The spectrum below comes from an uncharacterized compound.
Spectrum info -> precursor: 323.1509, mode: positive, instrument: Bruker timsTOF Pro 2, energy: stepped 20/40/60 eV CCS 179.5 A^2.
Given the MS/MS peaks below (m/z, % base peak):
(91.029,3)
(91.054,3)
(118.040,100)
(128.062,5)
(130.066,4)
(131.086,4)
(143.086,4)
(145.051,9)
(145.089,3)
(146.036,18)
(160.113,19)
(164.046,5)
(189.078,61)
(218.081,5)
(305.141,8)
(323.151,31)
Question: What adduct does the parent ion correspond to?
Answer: [M+H]+
Question: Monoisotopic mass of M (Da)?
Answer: 322.1430
Question: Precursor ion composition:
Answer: C18H19N4O2+
Question: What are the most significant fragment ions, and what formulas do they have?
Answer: 305.141 C18H17N4O+, 218.081 C10H10N4O2+, 189.078 C9H9N4O+, 160.113 C11H14N+, 146.036 C7H4N3O+, 145.051 C7H5N4+, 128.062 C10H8+, 118.040 C6H4N3+
Question: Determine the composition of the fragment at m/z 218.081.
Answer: C10H10N4O2+
Question: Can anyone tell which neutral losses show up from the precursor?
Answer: H2O (water) to 305.141
Question: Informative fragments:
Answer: 91.054 = benzyl/tropylium
Question: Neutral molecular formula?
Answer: C18H18N4O2
Question: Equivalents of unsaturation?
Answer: 12
Question: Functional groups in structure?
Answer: amide; benzene ring; pyridine; morpholine; imidazole
Question: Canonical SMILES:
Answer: c12nc(C(=O)N3CCOC(c4ccccc4C)C3)ccc1nc[nH]2
